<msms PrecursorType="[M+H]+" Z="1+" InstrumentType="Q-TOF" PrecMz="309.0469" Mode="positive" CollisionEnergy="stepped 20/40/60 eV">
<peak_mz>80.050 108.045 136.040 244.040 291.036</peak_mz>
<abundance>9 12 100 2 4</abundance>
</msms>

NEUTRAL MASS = 308.0386
PRECURSOR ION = C14H14ClN2O2S+
FRAGMENTS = 291.036 C14H12ClN2OS+; 136.040 C7H6NO2+; 108.045 C6H6NO+; 80.050 C5H6N+
NEUTRAL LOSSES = H2O (water) to 291.036
FORMULA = C14H13ClN2O2S
RDBE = 9
GROUPS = amide, thioether, benzene ring, pyridine, aryl chloride
SMILES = CSc1ccc(NC(=O)c2ccc(C)[nH]c2=O)cc1Cl
